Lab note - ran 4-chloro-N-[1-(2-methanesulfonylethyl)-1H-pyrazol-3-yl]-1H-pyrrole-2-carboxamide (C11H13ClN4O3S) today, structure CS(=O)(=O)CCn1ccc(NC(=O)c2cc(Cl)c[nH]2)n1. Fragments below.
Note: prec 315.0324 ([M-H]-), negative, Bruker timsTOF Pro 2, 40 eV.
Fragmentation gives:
99.996 (100), 209.023 (54), 108.020 (42), 191.013 (13), 166.018 (8), 124.991 (2)
CCS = 179.6
